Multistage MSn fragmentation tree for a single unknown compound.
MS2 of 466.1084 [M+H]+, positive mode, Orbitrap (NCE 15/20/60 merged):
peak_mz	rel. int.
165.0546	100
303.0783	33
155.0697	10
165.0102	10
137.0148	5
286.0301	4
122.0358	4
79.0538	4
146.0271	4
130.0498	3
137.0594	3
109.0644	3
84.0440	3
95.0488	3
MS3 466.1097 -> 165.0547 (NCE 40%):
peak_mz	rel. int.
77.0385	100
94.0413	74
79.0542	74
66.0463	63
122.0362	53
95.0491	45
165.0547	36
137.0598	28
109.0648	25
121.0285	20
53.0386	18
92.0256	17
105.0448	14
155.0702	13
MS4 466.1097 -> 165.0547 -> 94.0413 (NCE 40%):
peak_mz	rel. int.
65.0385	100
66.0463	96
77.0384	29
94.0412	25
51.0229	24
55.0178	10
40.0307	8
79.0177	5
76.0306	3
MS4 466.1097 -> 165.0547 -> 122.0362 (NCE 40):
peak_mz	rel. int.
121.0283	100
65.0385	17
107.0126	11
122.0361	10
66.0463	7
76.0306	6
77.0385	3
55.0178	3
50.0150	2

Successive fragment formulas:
C22H25ClNO6S+ -(C13H16ClNO3S)-> C9H9O3+ -(C3H3O2)-> C6H6O+
C22H25ClNO6S+ -(C13H16ClNO3S)-> C9H9O3+ -(C2H3O)-> C7H6O2+
Which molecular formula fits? C22H24ClNO6S
Deduced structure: COc1ccc(C(=O)CC(SCC(NC(C)=O)C(=O)O)c2ccc(Cl)cc2)cc1OC
